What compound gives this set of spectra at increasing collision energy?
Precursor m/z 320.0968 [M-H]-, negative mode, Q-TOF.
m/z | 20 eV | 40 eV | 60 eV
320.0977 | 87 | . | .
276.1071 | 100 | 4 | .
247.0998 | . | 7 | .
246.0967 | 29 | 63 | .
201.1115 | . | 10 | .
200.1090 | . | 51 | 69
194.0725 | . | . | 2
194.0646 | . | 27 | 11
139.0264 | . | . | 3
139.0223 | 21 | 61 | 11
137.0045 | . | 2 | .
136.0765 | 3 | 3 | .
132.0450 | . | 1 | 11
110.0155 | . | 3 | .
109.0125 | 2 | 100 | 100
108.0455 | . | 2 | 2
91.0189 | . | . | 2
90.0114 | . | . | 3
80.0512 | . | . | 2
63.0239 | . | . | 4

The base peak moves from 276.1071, C15H18NO2S-, at the lowest energy to 109.0125, C6H5S-, at the highest.
{"fragments": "276.1071 C15H18NO2S-; 246.0967 C14H16NOS-; 194.0646 C10H12NOS-; 139.0223 C7H7OS-; 109.0125 C6H5S-", "formula": "C16H19NO4S", "smiles": "O=C(O)C1C2CCCC2CN1C(=O)c1cc2c(s1)CCOC2"}
